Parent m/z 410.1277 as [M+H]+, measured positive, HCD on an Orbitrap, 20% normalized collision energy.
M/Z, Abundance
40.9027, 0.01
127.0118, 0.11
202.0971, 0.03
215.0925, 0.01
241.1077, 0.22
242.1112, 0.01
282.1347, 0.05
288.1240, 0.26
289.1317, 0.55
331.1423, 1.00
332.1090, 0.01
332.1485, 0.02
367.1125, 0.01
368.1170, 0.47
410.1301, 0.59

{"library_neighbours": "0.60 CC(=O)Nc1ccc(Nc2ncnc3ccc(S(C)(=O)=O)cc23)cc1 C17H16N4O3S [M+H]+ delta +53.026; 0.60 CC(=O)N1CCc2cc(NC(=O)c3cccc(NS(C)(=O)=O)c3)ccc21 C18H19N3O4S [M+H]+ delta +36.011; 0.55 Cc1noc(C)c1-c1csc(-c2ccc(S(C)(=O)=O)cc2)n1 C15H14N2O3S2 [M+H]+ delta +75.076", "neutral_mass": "409.1209", "formula": "C20H19N5O3S", "fragments": "368.1170 C18H18N5O2S+, 331.1423 C19H17N5O+, 288.1240 C17H14N5+, 241.1077 C13H13N4O+", "smiles": "CC(=O)N1N=C(c2ccccc2NS(C)(=O)=O)CC1c1cccc2nccnc12"}
